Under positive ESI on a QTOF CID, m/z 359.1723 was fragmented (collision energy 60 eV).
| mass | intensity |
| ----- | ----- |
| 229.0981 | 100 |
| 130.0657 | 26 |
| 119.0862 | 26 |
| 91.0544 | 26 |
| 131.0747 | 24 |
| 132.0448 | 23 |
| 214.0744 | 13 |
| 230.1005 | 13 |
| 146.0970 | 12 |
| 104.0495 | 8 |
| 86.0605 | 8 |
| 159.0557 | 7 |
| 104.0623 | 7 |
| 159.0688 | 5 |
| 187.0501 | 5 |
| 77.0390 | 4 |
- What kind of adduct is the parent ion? [M+H]+
- Neutral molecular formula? C18H22N4O4
- 2D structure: CC(C)c1cccc(-n2cc(O)c(C(=O)N3CCC(O)(C(N)=O)C3)n2)c1
